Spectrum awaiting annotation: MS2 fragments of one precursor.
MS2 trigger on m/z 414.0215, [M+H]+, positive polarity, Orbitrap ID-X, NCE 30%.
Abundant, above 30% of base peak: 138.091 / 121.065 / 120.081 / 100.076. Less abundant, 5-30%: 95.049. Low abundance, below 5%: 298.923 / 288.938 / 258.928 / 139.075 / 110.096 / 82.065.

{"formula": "C16H17BrClN3O3", "class": "Benzodiazines", "smiles": "O=C(CC1NCCCC1O)Cn1cnc2cc(Br)c(Cl)cc2c1=O", "name": "Halofuginone"}
